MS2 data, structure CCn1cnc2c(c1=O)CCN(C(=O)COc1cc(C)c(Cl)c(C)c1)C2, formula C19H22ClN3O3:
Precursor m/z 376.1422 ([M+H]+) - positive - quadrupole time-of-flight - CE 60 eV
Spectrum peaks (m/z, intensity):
178.0977 669 C9H12N3O+
150.0665 999 C7H8N3O+
139.0312 154 C8H8Cl+
134.0478 155
123.0555 606 C6H7N2O+
107.0602 314 C6H7N2+
105.0694 143 C8H9+
103.0542 174 C8H7+
Collision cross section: 198.8
